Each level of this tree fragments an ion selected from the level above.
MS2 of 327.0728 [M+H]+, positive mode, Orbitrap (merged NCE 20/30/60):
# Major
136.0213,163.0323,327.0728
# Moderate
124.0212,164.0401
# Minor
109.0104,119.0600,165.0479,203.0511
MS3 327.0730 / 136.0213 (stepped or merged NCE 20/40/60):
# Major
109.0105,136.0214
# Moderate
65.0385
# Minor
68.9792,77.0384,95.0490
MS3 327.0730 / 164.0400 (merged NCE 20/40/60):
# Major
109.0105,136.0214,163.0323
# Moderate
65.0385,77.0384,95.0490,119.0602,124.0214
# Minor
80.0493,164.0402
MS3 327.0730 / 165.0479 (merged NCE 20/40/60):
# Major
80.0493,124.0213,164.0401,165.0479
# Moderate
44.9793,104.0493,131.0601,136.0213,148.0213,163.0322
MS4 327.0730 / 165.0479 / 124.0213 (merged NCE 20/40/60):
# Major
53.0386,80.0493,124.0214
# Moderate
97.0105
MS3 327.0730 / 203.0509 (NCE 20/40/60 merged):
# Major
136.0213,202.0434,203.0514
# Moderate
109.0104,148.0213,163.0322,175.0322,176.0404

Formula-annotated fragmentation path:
C16H15N4S2+, minus C9H9N3S gives C7H6NS+
C16H15N4S2+, minus C8H7N2S gives C8H8N2S+
C16H15N4S2+, minus C8H6N2S gives C8H9N2S+, minus C2H3N gives C6H6NS+
C16H15N4S2+, minus C6H6NS gives C10H9N3S+
{"formula": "C16H14N4S2", "smiles": "S1CC(NNC2=Nc3ccccc3SC2)=Nc2ccccc21"}
